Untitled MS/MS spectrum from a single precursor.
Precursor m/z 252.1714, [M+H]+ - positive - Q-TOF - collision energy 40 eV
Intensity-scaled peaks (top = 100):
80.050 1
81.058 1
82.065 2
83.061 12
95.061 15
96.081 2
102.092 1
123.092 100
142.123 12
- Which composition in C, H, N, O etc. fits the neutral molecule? C13H21N3O2
- Report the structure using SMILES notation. Cn1cc(C(C)(C)C(=O)N2CC(C)(CO)C2)cn1
- Any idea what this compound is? 1-[3-(hydroxymethyl)-3-methylazetidin-1-yl]-2-methyl-2-(1-methyl-1H-pyrazol-4-yl)propan-1-one
